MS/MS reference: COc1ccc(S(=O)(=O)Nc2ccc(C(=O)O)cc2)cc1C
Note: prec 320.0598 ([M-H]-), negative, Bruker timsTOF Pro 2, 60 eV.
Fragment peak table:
91.043:106[C6H5N-] 92.051:145[C6H6N-] 106.043:999[C7H6O-] 122.037:700[C7H6O2-] 157.066:598 171.013:365[C7H7O3S-] 181.054:325 196.077:138
